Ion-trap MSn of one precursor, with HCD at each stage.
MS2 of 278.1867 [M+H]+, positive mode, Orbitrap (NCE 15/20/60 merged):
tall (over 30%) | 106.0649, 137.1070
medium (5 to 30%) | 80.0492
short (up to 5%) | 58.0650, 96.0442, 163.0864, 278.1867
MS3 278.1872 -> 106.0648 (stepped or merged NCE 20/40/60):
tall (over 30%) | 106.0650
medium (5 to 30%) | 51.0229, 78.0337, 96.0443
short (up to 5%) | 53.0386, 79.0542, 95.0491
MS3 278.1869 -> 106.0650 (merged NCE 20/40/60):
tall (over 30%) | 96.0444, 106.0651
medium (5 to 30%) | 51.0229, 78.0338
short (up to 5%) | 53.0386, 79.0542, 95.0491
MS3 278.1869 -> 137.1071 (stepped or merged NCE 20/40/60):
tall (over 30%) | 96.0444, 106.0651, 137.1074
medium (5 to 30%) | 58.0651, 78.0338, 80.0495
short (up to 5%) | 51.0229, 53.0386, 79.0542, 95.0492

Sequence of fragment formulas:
C15H24N3O2+ -(C8H16N2O2)-> C7H8N+
C15H24N3O2+ -(C8H16N2O2)-> C7H8N+
C15H24N3O2+ -(C7H11NO2)-> C8H13N2+
FORMULA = C15H23N3O2
SMILES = CC(c1ccccn1)N(C)C(=O)NCC1CCOCC1
